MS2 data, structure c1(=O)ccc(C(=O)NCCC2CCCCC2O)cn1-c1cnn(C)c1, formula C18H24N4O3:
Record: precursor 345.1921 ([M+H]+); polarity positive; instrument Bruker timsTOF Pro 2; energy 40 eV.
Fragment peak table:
- BIG PEAKS [>30%]: 202.062 [C10H8N3O2+]
- MID-SIZE PEAKS [5-30%]: 174.067 [C9H8N3O+], 175.056, 219.089 [C10H11N4O2+]
- SMALL PEAKS [<5%]: 161.036 [C8H5N2O2+], 133.040 [C7H5N2O+], 147.057 [C8H7N2O+], 345.194 [C18H25N4O3+], 109.102 [C8H13+]
